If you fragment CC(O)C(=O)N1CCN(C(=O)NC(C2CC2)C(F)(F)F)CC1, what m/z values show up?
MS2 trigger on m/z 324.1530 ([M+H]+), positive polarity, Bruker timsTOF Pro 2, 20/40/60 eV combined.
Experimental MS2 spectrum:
S (over 30%): 113.0714 [C5H9N2O+] 185.0925 [C8H13N2O3+] 87.0925 [C4H11N2+] 159.1132 [C7H15N2O2+]
M (5 to 30%): 324.1533 [C13H21F3N3O3+] 71.0612 [C3H7N2+] 70.0661 [C4H8N+]
W (up to 5%): 157.0979 [C7H13N2O2+] 85.0770 [C4H9N2+] 113.1077 [C6H13N2+] 141.1020 [C7H13N2O+] 103.0360 [C5H5F2+] 116.0711 [C5H10NO2+]
CCS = 168.9
